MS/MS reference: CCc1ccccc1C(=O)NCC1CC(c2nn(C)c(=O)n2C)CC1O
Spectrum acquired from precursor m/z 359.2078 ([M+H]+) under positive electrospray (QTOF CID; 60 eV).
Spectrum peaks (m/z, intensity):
133.0651[67]
115.0549[21]
105.0703[100]
103.0545[33]
91.0544[11]
79.0545[33]
77.0386[28]
CCS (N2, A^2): 187.9
